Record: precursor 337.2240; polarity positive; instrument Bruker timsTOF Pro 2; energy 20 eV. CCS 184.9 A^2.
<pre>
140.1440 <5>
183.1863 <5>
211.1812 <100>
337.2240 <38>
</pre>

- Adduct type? [M+H]+
- Formulas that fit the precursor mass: C14H29FN4O4 (-1.7 ppm), C17H28N4O3 (+1.7 ppm), C15H27F3N4O (+9.0 ppm), C12H26F2N8O (-9.0 ppm); 19 CHNOPSFCl formulas within 10 ppm
- Identify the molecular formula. C17H28N4O3
- Which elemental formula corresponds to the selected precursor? C17H29N4O3+
- Detected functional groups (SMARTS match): amide, lactam, tertiary amine
- Elucidated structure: Cc1cc(NC(=O)CN(C)C2CCCN(CC(C)(C)C)C2=O)no1
- Molecule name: 2-{[1-(2,2-dimethylpropyl)-2-oxopiperidin-3-yl](methyl)amino}-N-(5-methyl-1,2-oxazol-3-yl)acetamide
